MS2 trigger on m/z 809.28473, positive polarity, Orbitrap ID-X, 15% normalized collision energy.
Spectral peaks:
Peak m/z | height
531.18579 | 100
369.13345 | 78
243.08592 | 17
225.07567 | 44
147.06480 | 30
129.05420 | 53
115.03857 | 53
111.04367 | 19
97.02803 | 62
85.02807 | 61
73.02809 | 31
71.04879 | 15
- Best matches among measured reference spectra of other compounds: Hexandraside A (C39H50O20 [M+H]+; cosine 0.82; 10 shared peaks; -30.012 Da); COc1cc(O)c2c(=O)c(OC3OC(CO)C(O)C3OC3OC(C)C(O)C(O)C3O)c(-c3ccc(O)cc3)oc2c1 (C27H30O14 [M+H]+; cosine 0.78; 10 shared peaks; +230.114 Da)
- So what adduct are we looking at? [M+H]+
- Provide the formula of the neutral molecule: C38H48O19
- What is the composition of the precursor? C38H49O19+
- What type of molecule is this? Flavonoid glycosides
- NPClassifier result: Shikimates and Phenylpropanoids / Flavonoids
- Predicted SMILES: COc1ccc(-c2oc3c(CC=C(C)C)c(OC4OC(CO)C(O)C(O)C4O)cc(O)c3c(=O)c2OC2OC(C)C(O)C(O)C2OC2OCC(O)C(O)C2O)cc1
- Assigned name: Epimedin B
- Reference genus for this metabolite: Epimedium
